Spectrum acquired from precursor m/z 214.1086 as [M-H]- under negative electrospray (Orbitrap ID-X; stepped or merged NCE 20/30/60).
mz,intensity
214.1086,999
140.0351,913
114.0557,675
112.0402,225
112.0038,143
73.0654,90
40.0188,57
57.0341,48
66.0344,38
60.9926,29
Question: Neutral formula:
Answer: C10H17NO4
Question: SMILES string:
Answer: CC(C)(C)OC(=O)N1CCCC1C(=O)O
Question: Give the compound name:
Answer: N-Boc-D-proline
